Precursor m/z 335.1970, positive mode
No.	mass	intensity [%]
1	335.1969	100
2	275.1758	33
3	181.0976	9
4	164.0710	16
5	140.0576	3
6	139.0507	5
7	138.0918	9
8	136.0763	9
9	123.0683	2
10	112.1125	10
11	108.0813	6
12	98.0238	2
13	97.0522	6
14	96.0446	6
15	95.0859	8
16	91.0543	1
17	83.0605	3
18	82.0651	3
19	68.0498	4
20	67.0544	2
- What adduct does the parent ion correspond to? [M+H]+
- Formulas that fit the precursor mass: C18H26N2O4 (+1.4 ppm), C13H27ClN6O2 (+4.0 ppm), C18H29ClF2O (+6.7 ppm); 27 CHNOPSFCl formulas within 10 ppm
- Formula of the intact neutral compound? C18H26N2O4
- Major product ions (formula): 275.1758 C16H23N2O2+, 181.0976 C9H13N2O2+, 164.0710 C9H10NO2+, 138.0918 C8H12NO+, 112.1125 C7H14N+
- Identify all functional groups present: ester, amide, methoxy
- Propose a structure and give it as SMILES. COC(=O)C1(NC(=O)c2oc(CC3CC3)nc2C)CCCCCC1
- Instrument: Bruker timsTOF Pro 2
- CE: stepped 20/40/60 eV
- CCS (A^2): 191.4
